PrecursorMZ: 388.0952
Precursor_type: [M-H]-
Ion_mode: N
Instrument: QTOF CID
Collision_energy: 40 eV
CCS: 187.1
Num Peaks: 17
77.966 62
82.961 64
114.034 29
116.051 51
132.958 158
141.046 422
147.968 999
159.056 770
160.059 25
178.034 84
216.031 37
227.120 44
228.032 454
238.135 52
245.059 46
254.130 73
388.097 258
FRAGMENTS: 228.032 C7H9F3NO2S-, 159.056 C9H7N2O-, 147.968 CHF3NO2S-
FORMULA: C16H18F3N3O3S
SMILES: O=C(NCC1CCN(S(=O)(=O)C(F)(F)F)CC1)c1cccc2cc[nH]c12
